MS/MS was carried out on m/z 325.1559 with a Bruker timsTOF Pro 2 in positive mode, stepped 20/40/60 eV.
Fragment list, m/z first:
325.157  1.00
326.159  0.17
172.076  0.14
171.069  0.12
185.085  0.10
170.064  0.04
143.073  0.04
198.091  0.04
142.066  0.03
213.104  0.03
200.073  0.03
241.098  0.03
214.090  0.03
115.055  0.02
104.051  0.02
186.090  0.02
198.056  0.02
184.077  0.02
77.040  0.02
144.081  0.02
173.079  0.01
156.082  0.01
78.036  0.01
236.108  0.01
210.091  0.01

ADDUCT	[M+H]+
FORMULA	C19H20N2O3
GROUPS	amide, benzene ring, pyridine, morpholine
SMILES	O=C(c1ccnc(Oc2ccccc2)c1)N1CCOCC1C1CC1
